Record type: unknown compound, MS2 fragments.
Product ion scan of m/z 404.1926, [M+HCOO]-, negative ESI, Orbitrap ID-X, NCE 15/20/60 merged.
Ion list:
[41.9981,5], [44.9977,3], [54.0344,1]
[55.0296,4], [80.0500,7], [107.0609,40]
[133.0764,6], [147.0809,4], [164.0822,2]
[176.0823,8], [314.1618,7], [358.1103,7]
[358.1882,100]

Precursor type [M+HCOO]-; M(neutral) = 404.1926 - 44.9982 = 359.1944 Da.
Considering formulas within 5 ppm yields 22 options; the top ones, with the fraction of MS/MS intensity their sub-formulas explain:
C10H29N7O5S -1.9 ppm, 62%
C18H33NO2S2 -2.4 ppm, 66%
C16H27F2N5S -3.1 ppm, 93%
C18H25N5O3 -3.7 ppm, 96%
Scoring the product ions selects C18H25N5O3 (mass error -3.7 ppm, RDBE 9).
Observed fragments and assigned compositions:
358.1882 C18H24N5O3-, loss of formic acid from the adduct (CH2O2)
314.1618 C16H20N5O2-, loss of C3H6O3
176.0823 C9H10N3O-, loss of C10H16N2O4
133.0764 C8H9N2-, loss of C11H17N3O5
107.0609 C6H7N2-, loss of C13H19N3O5
80.0500 C5H6N-, loss of C14H20N4O5
55.0296 C2H3N2-, loss of C17H23N3O5
41.9981 CNO-, loss of C18H26N4O4; cyanate
The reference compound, C1(C)OC(C)Cc2c(C(=O)N3CCC(C)(c4nc(C)no4)CC3)n[nH]c21, has the formula C18H25N5O3.
